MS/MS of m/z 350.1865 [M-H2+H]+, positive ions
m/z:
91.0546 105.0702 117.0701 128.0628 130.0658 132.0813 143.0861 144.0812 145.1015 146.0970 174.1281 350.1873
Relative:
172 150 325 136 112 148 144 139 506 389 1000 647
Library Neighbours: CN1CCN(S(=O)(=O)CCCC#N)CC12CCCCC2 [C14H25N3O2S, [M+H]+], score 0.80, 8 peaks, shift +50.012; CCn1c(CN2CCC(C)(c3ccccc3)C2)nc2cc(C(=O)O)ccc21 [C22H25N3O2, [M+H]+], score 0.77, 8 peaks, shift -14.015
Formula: C21H25N3O2
Fragments: 174.1281 C12H16N+, 146.0970 C10H12N+, 145.1015 C11H13+, 117.0701 C9H9+, 91.0546 C7H7+
Groups: amide, tertiary amine, benzene ring
Smiles: CCC1Cc2ccccc2CN1CC(=O)Nc1cccc(NC(C)=O)c1
Instrument: Bruker timsTOF Pro 2
Collision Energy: 20/40/60 eV combined
Ccs: 184.7
